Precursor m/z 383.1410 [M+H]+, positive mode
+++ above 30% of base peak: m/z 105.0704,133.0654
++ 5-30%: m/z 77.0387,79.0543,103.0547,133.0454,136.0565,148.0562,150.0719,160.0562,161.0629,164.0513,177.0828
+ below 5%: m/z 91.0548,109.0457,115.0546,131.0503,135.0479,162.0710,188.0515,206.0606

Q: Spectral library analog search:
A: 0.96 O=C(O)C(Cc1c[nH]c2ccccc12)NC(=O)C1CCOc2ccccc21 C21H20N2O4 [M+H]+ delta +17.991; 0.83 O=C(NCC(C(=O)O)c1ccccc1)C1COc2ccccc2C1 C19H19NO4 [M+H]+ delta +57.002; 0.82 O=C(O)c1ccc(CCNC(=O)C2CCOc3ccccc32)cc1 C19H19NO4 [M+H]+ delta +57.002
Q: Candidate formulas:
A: C14H25ClFN4O3P (+0.1 ppm), C14H24F5O4P (+1.3 ppm), C21H19FN2O4 (+2.2 ppm), C12H27N6O2PS2 (-9.8 ppm); 131 CHNOPSFCl formulas within 10 ppm
Q: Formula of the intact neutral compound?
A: C21H19FN2O4
Q: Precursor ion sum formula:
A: C21H20FN2O4+
Q: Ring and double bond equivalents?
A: 13
Q: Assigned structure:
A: O=C(O)C(Cc1c[nH]c2cc(F)ccc12)NC(=O)C1CCOc2ccccc21
Q: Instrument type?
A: Bruker timsTOF Pro 2
Q: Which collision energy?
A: 60 eV
Q: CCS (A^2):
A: 182.9
